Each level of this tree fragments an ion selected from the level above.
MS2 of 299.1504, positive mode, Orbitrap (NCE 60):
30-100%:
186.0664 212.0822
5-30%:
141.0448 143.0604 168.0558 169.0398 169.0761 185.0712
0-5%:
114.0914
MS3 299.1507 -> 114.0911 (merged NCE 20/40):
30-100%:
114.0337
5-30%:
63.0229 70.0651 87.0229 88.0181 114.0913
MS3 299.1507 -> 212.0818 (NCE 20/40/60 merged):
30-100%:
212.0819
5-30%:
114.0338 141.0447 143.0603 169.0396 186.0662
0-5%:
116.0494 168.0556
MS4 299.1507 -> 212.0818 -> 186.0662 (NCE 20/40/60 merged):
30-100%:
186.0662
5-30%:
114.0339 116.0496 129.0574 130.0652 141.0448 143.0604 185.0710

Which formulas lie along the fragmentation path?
C16H19N4O2+ -(C10H7N3O)-> C6H12NO+
C16H19N4O2+ -(C4H9NO)-> C12H10N3O+ -(C2H2)-> C10H8N3O+
Adduct	[M+H]+
Formula	C16H18N4O2
Smiles	c1cccc2c1[nH]c1c(=O)n(CCN3CCOCC3)ncc12
